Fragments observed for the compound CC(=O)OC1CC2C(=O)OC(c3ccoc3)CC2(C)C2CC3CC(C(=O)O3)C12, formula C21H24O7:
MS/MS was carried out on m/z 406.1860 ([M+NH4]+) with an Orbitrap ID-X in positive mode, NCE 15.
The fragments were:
- intense (30-100%): 329.138 [C19H21O5+], 347.149 [C19H23O6+]
- moderate (5-30%): 275.128 [C16H19O4+], 389.159 [C21H25O7+]
- faint (0-5%): 311.127 [C19H19O4+], 406.186
